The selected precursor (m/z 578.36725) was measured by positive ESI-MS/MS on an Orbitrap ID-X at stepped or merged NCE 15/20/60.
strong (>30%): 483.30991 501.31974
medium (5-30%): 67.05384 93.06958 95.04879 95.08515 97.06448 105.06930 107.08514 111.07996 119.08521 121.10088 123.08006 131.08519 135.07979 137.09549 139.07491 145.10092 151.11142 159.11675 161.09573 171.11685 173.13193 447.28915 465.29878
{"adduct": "[M+NH4]+", "formula": "C32H48O8", "fragments": "501.31974 C30H45O6+, 483.30991 C30H43O5+, 465.29878 C30H41O4+, 139.07491 C8H11O2+, 119.08521 C9H11+, 111.07996 C7H11O+, 95.04879 C6H7O+, 67.05384 C5H7+", "rdbe": "9", "class": "Lipids and lipid-like molecules / Steroids and steroid derivatives", "smiles": "CC(=O)OC(C)(C)C=CC(=O)C(C)(O)C1C(O)CC2(C)C3CC=C4C(CC(O)C(O)C4(C)C)C3(C)C(=O)CC12C", "name": "CUCURBITACIN Q1"}
